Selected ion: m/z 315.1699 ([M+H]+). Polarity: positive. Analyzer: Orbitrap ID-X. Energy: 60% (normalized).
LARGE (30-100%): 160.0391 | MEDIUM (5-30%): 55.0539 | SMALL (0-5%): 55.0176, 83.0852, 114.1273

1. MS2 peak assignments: 160.0391 C9H6NO2+; 83.0852 C6H11+; 55.0539 C4H7+
2. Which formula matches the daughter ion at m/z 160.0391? C9H6NO2+
3. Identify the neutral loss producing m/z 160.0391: C9H17NO
4. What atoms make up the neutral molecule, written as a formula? C18H22N2O3
5. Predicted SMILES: CN(C(=O)CCN1C(=O)c2ccccc2C1=O)C1CCCCC1
